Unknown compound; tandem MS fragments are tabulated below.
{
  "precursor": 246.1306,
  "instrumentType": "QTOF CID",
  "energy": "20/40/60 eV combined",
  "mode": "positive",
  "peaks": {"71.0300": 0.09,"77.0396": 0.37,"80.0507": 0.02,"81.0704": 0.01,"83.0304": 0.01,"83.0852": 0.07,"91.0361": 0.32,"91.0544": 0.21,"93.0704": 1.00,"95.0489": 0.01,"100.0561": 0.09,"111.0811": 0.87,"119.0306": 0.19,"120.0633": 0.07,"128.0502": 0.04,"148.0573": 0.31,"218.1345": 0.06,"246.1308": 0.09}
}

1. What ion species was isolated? [M+H-H2O]+
2. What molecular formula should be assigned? C12H19F2NO3
3. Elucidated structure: C1(C)(C(=O)NCC(CC(C)C)C(=O)O)CC1(F)F
